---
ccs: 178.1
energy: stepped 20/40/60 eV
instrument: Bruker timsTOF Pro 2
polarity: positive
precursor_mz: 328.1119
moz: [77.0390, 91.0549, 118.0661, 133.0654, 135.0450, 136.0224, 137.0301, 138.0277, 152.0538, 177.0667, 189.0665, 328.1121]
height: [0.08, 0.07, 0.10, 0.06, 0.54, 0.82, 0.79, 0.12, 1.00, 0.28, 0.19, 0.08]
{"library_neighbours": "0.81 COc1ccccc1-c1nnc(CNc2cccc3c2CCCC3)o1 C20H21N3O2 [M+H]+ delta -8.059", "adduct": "[M+H]+", "formula": "C17H17N3O2S", "precursor_ion": "C17H18N3O2S+", "smiles": "COc1ccc(-c2nnc(CNc3ccccc3SC)o2)cc1"}
